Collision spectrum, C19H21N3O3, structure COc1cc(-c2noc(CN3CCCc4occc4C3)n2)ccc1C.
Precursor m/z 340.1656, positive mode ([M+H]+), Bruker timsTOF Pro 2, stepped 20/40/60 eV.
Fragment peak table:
STRONG (over 30%):
150.0920 [C9H12NO+]
MEDIUM (5 to 30%):
121.0657 [C8H9O+]; 340.1663 [C19H22N3O3+]; 107.0497 [C7H7O+]; 122.0969 [C8H12N+]; 77.0392 [C6H5+]; 91.0548 [C7H7+]; 93.0705 [C7H9+]
WEAK (up to 5%):
175.0871 [C10H11N2O+]; 103.0547 [C8H7+]; 95.0498 [C6H7O+]; 94.0664 [C6H8N+]; 312.1719 [C18H22N3O2+]; 79.0549 [C6H7+]
CCS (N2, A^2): 189.6
